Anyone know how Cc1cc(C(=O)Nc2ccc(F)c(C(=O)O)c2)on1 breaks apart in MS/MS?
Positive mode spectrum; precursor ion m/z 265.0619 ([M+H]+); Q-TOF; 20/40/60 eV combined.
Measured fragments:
|m/z|Abund (%)|
|:---|:---|
|248.062|5|
|247.051|100|
|237.067|4|
|178.033|4|
|164.015|12|
|163.066|5|
|154.029|24|
|150.035|7|
|136.057|9|
|134.024|9|
|122.041|4|
|121.008|4|
|110.025|3|
|109.046|5|
|108.025|3|
|106.030|4|
|96.036|4|
|95.030|3|
|82.030|12|
